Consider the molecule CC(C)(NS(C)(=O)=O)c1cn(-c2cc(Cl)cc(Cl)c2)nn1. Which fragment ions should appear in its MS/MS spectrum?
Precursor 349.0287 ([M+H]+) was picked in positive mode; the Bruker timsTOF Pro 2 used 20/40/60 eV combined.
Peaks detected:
144.961 ... 47 (C6H3Cl2+)
156.082 ... 13
171.972 ... 52
172.969 ... 16
190.043 ... 41
191.050 ... 98
210.996 ... 22
226.019 ... 100
